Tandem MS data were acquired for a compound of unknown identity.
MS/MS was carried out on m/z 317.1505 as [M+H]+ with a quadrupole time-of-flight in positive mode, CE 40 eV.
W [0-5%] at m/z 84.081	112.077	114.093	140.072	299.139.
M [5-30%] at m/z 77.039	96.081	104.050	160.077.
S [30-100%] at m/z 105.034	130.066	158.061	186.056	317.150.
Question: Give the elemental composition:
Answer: C17H20N2O4
Question: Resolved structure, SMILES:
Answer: Cc1nc(-c2ccccc2)oc1C(=O)N1CCCC(O)(CO)C1
